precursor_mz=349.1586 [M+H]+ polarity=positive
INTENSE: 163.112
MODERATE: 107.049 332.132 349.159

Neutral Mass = 348.1508
Candidate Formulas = C13H27F2O6P (0.0 ppm), C18H24N2O3S (+1.6 ppm), C14H28F3O2PS (+3.9 ppm); 35 CHNOPSFCl formulas within 5 ppm
Formula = C18H24N2O3S
Rdbe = 8
Smiles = S1C(=O)N(CCN)C(=O)C1=CCCc1ccc(OCCCC)cc1
Instrument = Orbitrap ID-X
Collision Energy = NCE 20
